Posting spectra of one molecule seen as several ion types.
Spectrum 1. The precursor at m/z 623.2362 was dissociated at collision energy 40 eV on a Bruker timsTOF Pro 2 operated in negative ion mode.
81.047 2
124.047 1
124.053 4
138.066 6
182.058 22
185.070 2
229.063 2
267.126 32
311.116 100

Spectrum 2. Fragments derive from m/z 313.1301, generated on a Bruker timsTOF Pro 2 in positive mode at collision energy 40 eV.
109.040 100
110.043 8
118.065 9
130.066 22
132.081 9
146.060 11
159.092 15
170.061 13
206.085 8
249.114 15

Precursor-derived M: 312.1217 from 623.2362 as [2M-H]-; 312.1228 from 313.1301 as [M+H]+.
Question: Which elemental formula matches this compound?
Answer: C16H16N4O3
Question: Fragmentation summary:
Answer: from the [M+H]+ precursor, 249.114 C15H13N4+; 170.061 C11H8NO+; 159.092 C10H11N2+; 130.066 C9H8N+; 109.040 C5H5N2O+
Question: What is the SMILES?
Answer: Cc1cc(C(=O)NC(Cc2c[nH]c3ccccc23)C(=O)O)n[nH]1
